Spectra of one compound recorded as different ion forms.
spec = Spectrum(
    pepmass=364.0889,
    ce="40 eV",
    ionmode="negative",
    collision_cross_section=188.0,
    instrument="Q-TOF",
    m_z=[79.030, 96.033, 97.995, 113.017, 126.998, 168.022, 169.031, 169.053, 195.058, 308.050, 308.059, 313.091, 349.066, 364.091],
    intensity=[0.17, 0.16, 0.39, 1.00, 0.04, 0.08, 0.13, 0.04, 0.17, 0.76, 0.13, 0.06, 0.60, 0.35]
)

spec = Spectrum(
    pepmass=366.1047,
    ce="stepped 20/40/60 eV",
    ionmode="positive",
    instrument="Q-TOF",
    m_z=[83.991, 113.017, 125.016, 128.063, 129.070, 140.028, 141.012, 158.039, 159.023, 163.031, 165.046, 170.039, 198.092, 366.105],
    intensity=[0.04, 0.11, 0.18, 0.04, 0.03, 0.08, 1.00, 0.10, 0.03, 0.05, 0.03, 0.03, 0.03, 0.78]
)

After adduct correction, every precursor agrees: 365.0962 from 364.0889 as [M-H]-; 365.0974 from 366.1047 as [M+H]+.
Neutral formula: C17H20ClN3O2S. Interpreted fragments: from the [M-H]- precursor, 349.066 C16H16ClN3O2S-; 313.091 C16H15N3O2S-; 195.058 C11H12ClO-; 113.017 C4H5N2S-; 97.995 C3H2N2S-. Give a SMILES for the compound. CNc1nc(C(=O)NCC2(c3cccc(Cl)c3)CCOCC2)cs1.
